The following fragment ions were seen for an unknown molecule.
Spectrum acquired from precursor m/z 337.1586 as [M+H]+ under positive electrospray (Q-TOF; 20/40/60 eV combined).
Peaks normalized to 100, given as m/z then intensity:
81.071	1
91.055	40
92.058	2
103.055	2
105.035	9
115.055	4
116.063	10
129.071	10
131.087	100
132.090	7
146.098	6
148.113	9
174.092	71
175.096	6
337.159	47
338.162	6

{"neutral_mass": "336.1508", "precursor_ion": "C17H25N2O3S+", "formula": "C17H24N2O3S", "rdbe": "7", "smiles": "N1(C(=O)NCC2CCS(=O)(=O)CC2)CCC(c2ccccc2)C1", "name": "N-[(1,1-dioxo-1lambda6-thian-4-yl)methyl]-3-phenylpyrrolidine-1-carboxamide"}
